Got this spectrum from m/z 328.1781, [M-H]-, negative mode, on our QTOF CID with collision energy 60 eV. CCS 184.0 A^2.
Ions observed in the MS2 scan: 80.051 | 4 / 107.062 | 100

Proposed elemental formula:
C17H23N5O2
Molecular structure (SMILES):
O=C(Nc1ccc(C)nc1)NC1CCCOC1c1cnn(CC)c1
Name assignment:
3-[(2R,3S)-2-(1-ethyl-1H-pyrazol-4-yl)oxan-3-yl]-1-(6-methylpyridin-3-yl)urea
